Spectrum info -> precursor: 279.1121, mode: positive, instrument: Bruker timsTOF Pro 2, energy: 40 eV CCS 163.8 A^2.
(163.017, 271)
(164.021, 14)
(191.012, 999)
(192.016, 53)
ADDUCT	[M+H]+
FORMULA	C12H14F4N2O
SMILES	N(C)(C(=O)c1cc(F)cc(C(F)(F)F)c1)C(C)CN
NAME	N-(1-aminopropan-2-yl)-3-fluoro-N-methyl-5-(trifluoromethyl)benzamide
